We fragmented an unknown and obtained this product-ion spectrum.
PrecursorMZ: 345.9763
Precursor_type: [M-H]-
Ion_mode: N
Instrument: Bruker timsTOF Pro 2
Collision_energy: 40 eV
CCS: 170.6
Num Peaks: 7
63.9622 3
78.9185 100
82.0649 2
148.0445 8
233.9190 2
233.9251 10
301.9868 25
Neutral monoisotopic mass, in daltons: 346.9827
Give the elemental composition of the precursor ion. C12H13BrNO4S-
Assigned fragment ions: 301.9868 C11H13BrNO2S-; 233.9251 C6H5BrNO2S-; 78.9185 Br-
Fragment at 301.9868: C11H13BrNO2S-
So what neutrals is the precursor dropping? CO2 (carbon dioxide) to 301.9868
Key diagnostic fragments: 78.9185 = bromide
Which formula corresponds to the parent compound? C12H14BrNO4S
Calculate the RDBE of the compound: 6
functional_groups: carboxylic acid, sulfonamide, benzene ring, aryl bromide
Elucidated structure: O=C(O)c1ccc(S(=O)(=O)NC2CCCC2)c(Br)c1
